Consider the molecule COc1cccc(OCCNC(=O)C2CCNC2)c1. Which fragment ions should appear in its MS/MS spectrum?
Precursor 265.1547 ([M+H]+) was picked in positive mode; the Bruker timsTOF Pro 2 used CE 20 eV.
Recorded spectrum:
- > 30 %: 98.0607 [C5H8NO+] 141.1028 [C7H13N2O+] 265.1555 [C14H21N2O3+]
- 5–30 %: 112.0762 [C6H10NO+] 137.0604 [C8H9O2+] 168.1024 [C9H14NO2+] 180.1024 [C10H14NO2+] 236.1288 [C13H18NO3+]
